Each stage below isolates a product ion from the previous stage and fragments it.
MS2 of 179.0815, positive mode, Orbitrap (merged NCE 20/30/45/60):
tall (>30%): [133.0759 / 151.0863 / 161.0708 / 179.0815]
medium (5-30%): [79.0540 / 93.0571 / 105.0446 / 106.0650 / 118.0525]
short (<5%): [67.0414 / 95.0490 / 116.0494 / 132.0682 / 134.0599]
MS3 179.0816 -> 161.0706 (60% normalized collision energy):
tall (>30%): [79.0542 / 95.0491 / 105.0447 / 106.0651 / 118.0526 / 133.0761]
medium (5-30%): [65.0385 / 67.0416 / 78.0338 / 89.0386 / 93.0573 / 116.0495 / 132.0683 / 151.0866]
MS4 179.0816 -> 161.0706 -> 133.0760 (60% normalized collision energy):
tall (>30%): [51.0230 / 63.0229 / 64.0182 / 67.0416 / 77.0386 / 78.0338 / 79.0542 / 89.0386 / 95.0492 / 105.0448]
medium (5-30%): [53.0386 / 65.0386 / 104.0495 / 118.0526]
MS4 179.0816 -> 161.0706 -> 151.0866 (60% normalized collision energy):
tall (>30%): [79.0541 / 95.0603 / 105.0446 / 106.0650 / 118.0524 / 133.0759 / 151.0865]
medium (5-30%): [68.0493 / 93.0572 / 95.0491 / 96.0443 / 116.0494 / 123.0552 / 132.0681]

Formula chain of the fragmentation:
C9H11N2O2+ -(H2O)-> C9H9N2O+ -(CO)-> C8H9N2+
1. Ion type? [M+H]+
2. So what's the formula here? C9H10N2O2
3. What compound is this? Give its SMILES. O=C(O)c1ccc2c(n1)CCCN2
